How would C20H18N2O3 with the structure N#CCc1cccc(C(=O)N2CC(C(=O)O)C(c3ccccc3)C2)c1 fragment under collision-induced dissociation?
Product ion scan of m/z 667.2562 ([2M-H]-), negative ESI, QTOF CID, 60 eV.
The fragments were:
MZ=159.0563|INT=100;MZ=117.0704|INT=90;MZ=333.1242|INT=21;MZ=289.1344|INT=15;MZ=171.0561|INT=15
